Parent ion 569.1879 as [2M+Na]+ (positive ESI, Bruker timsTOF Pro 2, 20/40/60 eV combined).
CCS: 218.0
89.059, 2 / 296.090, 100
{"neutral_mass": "273.1001", "formula": "C15H15NO4", "smiles": "O=C(NCC1(O)CCC1)c1cc(=O)c2ccccc2o1"}
